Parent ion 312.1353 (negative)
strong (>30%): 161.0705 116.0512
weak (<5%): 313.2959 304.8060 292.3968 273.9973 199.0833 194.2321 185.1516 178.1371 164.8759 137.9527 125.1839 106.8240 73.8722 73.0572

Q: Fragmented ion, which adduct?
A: [M-H]-
Q: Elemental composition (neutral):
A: C17H19N3O3
Q: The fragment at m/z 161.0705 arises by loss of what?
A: C8H9NO2
Q: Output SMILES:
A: c1cccc2c1CC(C(=O)NCCc1cc(C)no1)N2C(C)=O
Q: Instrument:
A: Bruker timsTOF Pro 2
Q: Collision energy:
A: 40 eV
Q: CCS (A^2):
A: 195.7
